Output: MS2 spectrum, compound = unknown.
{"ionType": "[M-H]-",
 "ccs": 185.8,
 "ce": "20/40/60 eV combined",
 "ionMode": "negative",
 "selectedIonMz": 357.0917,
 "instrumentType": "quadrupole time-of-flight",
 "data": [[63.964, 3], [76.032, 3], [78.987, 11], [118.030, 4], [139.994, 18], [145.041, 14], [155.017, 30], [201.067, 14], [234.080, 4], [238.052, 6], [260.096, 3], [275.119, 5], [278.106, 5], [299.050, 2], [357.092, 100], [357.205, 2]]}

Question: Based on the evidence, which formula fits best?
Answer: C18H18N2O4S
Question: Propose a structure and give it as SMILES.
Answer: CS(=O)(=O)c1ccc(C(=O)Nc2ccccc2C(=O)NC2CC2)cc1
